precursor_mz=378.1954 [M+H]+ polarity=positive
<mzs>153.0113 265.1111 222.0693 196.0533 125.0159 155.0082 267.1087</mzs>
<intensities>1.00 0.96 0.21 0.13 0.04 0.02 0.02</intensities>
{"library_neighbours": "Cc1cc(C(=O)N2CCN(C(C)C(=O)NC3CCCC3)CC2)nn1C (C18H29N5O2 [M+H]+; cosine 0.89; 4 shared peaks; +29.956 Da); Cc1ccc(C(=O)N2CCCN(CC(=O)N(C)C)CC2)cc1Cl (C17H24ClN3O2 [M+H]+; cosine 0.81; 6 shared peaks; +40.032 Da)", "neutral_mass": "377.1870", "candidate_formulas": "C10H29ClFN9OS (-1.9 ppm), C13H30F2N3O5P (-2.6 ppm), C20H28ClN3O2 (+3.0 ppm), C13H25ClFN9O (+7.1 ppm); 56 CHNOPSFCl formulas within 10 ppm", "formula": "C20H28ClN3O2", "fragments": "265.1111 C14H18ClN2O+; 222.0693 C12H13ClNO+; 153.0113 C8H6ClO+", "smiles": "Cc1ccc(C(=O)N2CCN(C(C)C(=O)N3CCCCC3)CC2)cc1Cl", "instrument": "Bruker timsTOF Pro 2", "collision_energy": "40 eV", "ccs": "198.7"}
